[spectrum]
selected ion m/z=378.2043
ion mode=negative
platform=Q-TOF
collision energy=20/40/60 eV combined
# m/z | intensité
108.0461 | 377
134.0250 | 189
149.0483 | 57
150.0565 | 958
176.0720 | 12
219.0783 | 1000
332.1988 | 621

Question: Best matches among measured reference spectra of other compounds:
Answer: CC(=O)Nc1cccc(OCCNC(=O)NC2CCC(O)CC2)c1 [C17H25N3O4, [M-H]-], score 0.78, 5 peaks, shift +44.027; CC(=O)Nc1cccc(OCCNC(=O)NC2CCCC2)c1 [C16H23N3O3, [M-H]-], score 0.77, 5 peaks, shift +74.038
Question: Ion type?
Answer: [M+HCOO]-
Question: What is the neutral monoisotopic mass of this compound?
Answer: 333.2052
Question: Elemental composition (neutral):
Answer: C18H27N3O3
Question: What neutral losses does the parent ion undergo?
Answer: CH2O2 (formic acid from the adduct) to 332.1988
Question: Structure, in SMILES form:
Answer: CC(=O)Nc1cccc(OCCNC(=O)N(C)C2CCCCC2)c1
